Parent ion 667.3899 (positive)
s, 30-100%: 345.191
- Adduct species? [2M+Na]+
- What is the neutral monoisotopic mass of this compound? 322.2005
- Molecular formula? C16H26N4O3
- MS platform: Bruker timsTOF Pro 2
- Which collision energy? 20 eV
- CCS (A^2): 249.1
